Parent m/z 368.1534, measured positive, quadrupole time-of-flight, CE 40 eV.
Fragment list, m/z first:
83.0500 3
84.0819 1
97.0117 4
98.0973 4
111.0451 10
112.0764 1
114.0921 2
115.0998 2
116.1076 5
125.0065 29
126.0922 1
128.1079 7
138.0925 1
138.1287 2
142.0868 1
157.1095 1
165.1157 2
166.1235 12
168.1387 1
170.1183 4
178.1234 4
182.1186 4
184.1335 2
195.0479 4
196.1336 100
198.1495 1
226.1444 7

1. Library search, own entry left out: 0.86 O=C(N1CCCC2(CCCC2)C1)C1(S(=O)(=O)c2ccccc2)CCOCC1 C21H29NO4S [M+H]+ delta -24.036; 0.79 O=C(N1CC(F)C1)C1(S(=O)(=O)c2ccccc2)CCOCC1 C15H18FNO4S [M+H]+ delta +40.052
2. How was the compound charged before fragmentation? [M+H]+
3. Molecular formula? C18H25NO5S
4. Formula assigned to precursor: C18H26NO5S+
5. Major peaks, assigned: 196.1336 C11H18NO2+, 166.1235 C10H16NO+, 125.0065 C6H5OS+
6. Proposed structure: O=C(N1CCCC(CO)C1)C1(S(=O)(=O)c2ccccc2)CCOCC1
